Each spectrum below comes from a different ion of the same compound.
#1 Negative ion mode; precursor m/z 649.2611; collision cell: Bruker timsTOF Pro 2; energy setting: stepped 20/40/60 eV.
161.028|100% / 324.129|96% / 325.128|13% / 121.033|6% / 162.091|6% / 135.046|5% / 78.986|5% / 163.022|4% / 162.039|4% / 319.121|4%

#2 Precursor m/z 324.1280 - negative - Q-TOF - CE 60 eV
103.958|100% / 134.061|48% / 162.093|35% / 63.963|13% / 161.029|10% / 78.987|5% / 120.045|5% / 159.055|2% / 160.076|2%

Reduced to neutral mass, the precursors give 325.1342 from 649.2611 as [2M-H]-; 325.1353 from 324.1280 as [M-H]-.
Suggest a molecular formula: C16H23NO4S
Key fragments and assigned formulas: from the [M-H]- precursor, 162.093 C10H12NO-, 161.029 C6H9O3S-, 134.061 C8H8NO-, 103.958 C2O3S-, 63.963 O2S-
Putative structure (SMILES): CC(C)CS(=O)(=O)CC(=O)N1CCC(C)c2cccc(O)c21
Compound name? 1-(8-hydroxy-4-methyl-1,2,3,4-tetrahydroquinolin-1-yl)-2-(2-methylpropanesulfonyl)ethan-1-one
